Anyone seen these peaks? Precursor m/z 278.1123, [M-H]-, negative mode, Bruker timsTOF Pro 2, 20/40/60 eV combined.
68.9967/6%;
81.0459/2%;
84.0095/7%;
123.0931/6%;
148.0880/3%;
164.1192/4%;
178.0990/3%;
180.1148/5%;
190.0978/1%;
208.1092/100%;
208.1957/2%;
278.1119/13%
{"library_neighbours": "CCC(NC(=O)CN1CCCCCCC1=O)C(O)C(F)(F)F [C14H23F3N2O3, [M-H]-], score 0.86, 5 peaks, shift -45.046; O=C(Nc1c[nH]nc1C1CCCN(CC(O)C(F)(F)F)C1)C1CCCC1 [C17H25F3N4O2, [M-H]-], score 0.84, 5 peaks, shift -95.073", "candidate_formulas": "C11H16F3N3O2 (+0.4 ppm), C9H21N5OS2 (+3.0 ppm), C13H17N3O4 (-8.3 ppm); 18 CHNOPSFCl formulas within 10 ppm", "formula": "C11H16F3N3O2", "precursor_ion": "C11H15F3N3O2-", "fragments": "208.1092 C10H14N3O2-; 164.1192 C9H14N3-; 123.0931 C7H11N2-; 84.0095 C3H2NO2-; 68.9967 CF3-", "smiles": "CC(C)Cc1cc(C(=O)NCC(O)C(F)(F)F)[nH]n1"}
